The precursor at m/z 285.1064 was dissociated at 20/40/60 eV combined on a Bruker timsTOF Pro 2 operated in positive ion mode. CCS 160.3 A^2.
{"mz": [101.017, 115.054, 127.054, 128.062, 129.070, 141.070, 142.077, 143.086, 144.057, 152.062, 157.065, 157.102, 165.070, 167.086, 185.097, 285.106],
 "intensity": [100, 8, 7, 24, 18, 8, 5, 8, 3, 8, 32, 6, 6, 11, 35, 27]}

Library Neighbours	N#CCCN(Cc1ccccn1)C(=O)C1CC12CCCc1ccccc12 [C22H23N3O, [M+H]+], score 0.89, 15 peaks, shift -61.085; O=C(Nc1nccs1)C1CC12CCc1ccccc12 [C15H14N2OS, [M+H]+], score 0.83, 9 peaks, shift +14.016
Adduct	[M+H]+
Formula	C16H16N2OS
Smiles	O=C(Nc1nccs1)C1CC12CCCc1ccccc12
